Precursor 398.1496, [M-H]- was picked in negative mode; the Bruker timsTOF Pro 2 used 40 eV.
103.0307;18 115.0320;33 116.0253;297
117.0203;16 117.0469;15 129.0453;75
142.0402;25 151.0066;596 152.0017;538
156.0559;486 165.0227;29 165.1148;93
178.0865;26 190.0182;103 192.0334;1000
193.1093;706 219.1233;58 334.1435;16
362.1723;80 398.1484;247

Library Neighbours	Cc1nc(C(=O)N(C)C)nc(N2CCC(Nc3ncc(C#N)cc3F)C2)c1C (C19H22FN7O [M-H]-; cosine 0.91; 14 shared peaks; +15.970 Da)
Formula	C19H22ClN7O
Smiles	Cc1nc(C(=O)N(C)C)nc(N2CCC(Nc3ncc(C#N)cc3Cl)C2)c1C
